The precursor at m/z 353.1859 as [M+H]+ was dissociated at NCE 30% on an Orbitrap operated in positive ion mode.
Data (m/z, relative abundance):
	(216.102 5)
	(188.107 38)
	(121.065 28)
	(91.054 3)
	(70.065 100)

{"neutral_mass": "352.1787", "formula": "C21H24N2O3", "precursor_ion": "C21H25N2O3+", "fragments": "188.107 C12H14NO+, 121.065 C8H9O+, 70.065 C4H8N+", "diagnostic_ions": "91.054 = benzyl/tropylium; 70.065 = pyrrolinium (proline/pyrrolidine immonium)", "smiles": "CC(NC(=O)C1CCCN1C(=O)Cc1ccccc1)c1cccc(O)c1"}
